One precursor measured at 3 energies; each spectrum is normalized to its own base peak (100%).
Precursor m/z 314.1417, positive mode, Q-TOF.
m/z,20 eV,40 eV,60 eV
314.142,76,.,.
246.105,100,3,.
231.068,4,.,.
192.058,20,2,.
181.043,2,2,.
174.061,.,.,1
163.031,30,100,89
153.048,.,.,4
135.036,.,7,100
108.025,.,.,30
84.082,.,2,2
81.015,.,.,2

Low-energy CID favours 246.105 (C13H13FN3O+), whereas high-energy CID favours 135.036 (C7H4FN2+).
Adduct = [M+H]+
Fragments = 246.105 C13H13FN3O+, 192.058 C9H7FN3O+, 163.031 C8H4FN2O+, 135.036 C7H4FN2+
Formula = C16H16FN5O
Smiles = O=C(c1cc(F)cc2[nH]cnc12)N1CCCC(n2ccnc2)C1
